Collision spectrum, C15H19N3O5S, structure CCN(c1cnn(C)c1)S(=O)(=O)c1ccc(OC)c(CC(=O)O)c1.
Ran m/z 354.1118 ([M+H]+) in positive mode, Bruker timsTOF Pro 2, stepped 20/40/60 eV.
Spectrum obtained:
strong (>30%): 110.0716 [C5H8N3+] 124.0871 [C6H10N3+] 308.1067 [C14H18N3O3S+] 354.1123 [C15H20N3O5S+]
medium (5-30%): 83.0610 [C4H7N2+] 123.0795 [C8H11O+] 137.0600 [C8H9O2+] 185.0270 [C8H9O3S+]
